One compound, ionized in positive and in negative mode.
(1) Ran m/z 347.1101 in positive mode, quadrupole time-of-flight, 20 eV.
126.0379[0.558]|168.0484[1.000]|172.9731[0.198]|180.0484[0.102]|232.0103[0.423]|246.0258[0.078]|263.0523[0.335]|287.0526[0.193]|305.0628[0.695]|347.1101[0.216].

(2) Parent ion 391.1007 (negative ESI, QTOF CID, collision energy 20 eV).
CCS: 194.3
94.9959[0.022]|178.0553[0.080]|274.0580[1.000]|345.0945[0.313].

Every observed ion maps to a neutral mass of 346.1028 from 347.1101 as [M+H]+, 346.1025 from 391.1007 as [M+HCOO]-.
Question: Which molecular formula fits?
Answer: C14H22N2O4S2
Question: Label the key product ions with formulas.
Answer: from the [M+HCOO]- precursor, 345.0945 C14H21N2O4S2-, 274.0580 C11H16NO3S2-, 178.0553 C6H12NO3S-
Question: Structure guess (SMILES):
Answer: CC(=O)NCCc1ccc(S(=O)(=O)N2CC(OC(C)C)C2)s1
Question: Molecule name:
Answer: N-[2-(5-{[3-(propan-2-yloxy)azetidin-1-yl]sulfonyl}thiophen-2-yl)ethyl]acetamide
